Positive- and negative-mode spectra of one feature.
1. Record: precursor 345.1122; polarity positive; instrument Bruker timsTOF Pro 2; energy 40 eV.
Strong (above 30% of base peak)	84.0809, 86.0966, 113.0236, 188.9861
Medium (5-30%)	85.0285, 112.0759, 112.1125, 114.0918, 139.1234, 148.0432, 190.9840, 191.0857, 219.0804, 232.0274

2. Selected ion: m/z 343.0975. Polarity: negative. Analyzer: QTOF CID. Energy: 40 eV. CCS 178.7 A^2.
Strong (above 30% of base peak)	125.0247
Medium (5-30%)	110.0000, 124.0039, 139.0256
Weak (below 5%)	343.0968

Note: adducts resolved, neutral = 344.1049 from 345.1122 as [M+H]+; 344.1048 from 343.0975 as [M-H]-.
Question: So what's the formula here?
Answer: C14H20N2O6S
Question: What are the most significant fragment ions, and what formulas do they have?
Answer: from the [M-H]- precursor, 125.0247 C6H5O3-, 110.0000 C5H2O3-
Question: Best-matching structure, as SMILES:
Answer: COC(=O)c1ccc(S(=O)(=O)NC(C)C(=O)N2CCCCC2)o1
